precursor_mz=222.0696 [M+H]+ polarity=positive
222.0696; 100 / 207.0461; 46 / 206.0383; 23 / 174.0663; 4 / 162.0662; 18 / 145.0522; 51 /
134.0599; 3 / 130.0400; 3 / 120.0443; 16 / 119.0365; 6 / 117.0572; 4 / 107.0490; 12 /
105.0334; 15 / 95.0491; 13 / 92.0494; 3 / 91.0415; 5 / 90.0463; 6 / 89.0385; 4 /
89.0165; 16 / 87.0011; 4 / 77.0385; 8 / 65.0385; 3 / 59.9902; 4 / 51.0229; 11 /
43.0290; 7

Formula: C10H11N3OS
Fragments: 207.0461 C9H9N3OS+; 206.0383 C9H8N3OS+; 162.0662 C8H8N3O+; 107.0490 C7H7O+; 105.0334 C7H5O+; 95.0491 C6H7O+; 90.0463 C7H6+; 77.0385 C6H5+
Groups: methoxy; thioether; benzene ring
Smiles: COc1ccccc1-c1nc(SC)n[nH]1
Instrument: Orbitrap ID-X, MSn scans merged into one pseudo-MS2
Collision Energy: merged NCE 20/40/45/60
